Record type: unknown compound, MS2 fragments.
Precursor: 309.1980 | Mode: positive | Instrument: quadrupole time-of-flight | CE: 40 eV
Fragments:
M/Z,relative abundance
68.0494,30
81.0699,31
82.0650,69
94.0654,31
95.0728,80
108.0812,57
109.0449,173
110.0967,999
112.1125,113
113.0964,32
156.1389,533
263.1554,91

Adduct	[M+H]+
Neutral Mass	308.1900
Precursor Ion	C17H26FN2O2+
Fragments	156.1389 C9H18NO+; 110.0967 C7H12N+; 109.0449 C7H6F+
Diagnostic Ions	109.0449 = fluorobenzyl
Formula	C17H25FN2O2
Rdbe	6
Groups	amide, tertiary amine, benzene ring, piperidine, aryl fluoride
Smiles	CCOCC1CCN(CC(=O)NCc2ccc(F)cc2)CC1
Name	2-[4-(ethoxymethyl)piperidin-1-yl]-N-[(4-fluorophenyl)methyl]acetamide
